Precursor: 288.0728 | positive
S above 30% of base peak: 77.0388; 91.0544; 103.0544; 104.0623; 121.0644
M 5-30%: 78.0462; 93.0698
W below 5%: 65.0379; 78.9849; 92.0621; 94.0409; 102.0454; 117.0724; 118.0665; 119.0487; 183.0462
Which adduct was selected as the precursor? [M+H]+
Neutral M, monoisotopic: 287.0650
Based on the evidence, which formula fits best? C12H17NO3S2
Main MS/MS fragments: 104.0623 C8H8+, 103.0544 C8H7+, 102.0454 C8H6+, 93.0698 C7H9+, 91.0544 C7H7+, 78.9849 CH3O2S+, 78.0462 C6H6+, 77.0388 C6H5+
SMILES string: O=C(CSC)NCCc1ccc(S(C)(=O)=O)cc1
Proposed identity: N-[2-(4-methanesulfonylphenyl)ethyl]-2-(methylsulfanyl)acetamide
Instrument: Bruker timsTOF Pro 2
CE: 60 eV
Collision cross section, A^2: 161.1
